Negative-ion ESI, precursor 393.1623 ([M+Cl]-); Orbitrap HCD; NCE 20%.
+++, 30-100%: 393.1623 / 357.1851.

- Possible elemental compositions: C17H30N2O4S (+0.8 ppm), C25H26O2 (-1.1 ppm), C11H31N6O3PS (+3.6 ppm); 25 CHNOPSFCl formulas within 5 ppm
- From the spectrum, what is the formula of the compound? C17H30N2O4S
- Loss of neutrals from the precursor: ClH (hydrogen chloride) to 357.1851
- Annotated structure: C(C)(C)(C)CC(C)(C)NC(=O)C1CCS(=O)(=O)C12CN(C(C)=O)C2
